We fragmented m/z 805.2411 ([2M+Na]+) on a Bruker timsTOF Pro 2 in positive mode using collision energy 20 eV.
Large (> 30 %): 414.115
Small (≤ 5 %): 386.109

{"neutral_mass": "391.1256", "formula": "C18H16F3N5O2"}
